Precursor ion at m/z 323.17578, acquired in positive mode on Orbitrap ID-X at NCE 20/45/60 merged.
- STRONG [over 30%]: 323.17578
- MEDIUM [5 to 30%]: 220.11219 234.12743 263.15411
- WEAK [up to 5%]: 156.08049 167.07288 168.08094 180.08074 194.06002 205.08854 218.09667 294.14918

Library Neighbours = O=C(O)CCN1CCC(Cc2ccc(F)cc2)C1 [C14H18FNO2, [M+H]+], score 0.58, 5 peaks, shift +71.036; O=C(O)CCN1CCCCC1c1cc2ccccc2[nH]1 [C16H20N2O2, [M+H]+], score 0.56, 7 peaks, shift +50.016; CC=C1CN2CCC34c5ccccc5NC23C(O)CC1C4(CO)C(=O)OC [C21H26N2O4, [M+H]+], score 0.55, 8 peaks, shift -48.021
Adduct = [M+H]+
Candidate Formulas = C20H22N2O2 (+1.2 ppm), C12H23F5N2O2 (+1.7 ppm), C18H27O3P (-4.0 ppm); 15 CHNOPSFCl formulas within 5 ppm
Formula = C20H22N2O2
Fragments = 263.15411 C18H19N2+, 234.12743 C17H16N+, 220.11219 C16H14N+
Class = Akuammilan and related alkaloids
Np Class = Alkaloids; Tryptophan alkaloids
Smiles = CC=C1CN2CCC34C(=Nc5ccccc53)C2CC1C4C(=O)OC
Name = Strictamine
